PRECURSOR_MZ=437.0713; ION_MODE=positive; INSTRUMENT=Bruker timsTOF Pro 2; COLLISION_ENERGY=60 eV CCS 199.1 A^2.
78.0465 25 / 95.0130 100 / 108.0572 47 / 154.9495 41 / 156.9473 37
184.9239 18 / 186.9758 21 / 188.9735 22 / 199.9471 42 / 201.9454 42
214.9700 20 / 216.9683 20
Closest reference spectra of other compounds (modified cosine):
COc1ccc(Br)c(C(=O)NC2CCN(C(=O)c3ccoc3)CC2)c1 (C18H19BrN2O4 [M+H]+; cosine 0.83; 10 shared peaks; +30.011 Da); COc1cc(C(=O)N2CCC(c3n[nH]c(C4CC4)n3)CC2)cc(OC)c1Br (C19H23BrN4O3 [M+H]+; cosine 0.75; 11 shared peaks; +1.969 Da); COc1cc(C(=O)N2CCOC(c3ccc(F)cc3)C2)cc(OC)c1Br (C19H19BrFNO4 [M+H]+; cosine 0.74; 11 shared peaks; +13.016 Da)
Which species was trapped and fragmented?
[M+H]+
Write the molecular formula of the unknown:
C19H21BrN2O5
IHD?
10
Please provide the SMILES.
COc1cc(C(=O)NC2CCN(C(=O)c3ccoc3)CC2)cc(OC)c1Br
